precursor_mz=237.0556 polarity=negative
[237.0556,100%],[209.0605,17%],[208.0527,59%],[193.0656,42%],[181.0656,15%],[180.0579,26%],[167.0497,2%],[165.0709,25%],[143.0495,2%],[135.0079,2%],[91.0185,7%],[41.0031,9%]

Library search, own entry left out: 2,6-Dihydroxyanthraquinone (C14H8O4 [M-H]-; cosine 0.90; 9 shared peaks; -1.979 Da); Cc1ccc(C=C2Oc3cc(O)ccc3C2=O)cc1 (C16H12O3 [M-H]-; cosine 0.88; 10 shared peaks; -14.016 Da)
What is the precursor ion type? [M-H]-
Which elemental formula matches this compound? C15H10O3
Formula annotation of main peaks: 209.0605 C14H9O2-; 193.0656 C14H9O-
Which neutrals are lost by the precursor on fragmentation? CO (carbon monoxide) to 209.0605
Substructure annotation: phenol, benzene ring
Proper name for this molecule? 7-Hydroxyflavone
Translate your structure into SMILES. O=c1cc(-c2ccccc2)oc2cc(O)ccc12
MS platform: Orbitrap ID-X, MSn scans merged into one pseudo-MS2
CE: merged NCE 20/40/60
